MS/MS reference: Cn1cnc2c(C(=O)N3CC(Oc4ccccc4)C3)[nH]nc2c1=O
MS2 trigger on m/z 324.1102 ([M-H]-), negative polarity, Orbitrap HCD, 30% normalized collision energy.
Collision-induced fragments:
idx	mz	Relative intensity %	label
1	41.9980	5	CNO-
2	93.0337	100	C6H5O-
3	167.0812	8
4	169.0866	7
5	187.0611	6
6	230.0669	15	C10H8N5O2-
7	324.1086	35	C16H14N5O3-
